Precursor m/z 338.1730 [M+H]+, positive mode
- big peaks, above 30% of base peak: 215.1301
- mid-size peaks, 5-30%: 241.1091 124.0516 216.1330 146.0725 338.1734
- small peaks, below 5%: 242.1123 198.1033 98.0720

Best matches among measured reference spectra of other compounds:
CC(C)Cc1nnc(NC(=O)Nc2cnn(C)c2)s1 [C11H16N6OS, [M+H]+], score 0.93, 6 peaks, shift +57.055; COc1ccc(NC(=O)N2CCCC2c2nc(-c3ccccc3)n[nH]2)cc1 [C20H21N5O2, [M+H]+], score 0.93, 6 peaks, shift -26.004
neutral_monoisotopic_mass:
337.1651
Candidate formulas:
C15H28ClNO5 (+0.4 ppm), C17H19N7O (+1.8 ppm), C11H21F2N7O3 (-5.0 ppm), C11H23F4N3O4 (+9.7 ppm); 39 CHNOPSFCl formulas within 10 ppm
Deduce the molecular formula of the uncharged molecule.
C17H19N7O
Best-matching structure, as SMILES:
Cn1ccc(NC(=O)N2CCCC2c2nc(-c3ccccc3)n[nH]2)n1
Compound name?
N-(1-methyl-1H-pyrazol-3-yl)-2-(3-phenyl-1H-1,2,4-triazol-5-yl)pyrrolidine-1-carboxamide
MS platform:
Bruker timsTOF Pro 2
Energy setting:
20 eV
CCS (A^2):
179.8
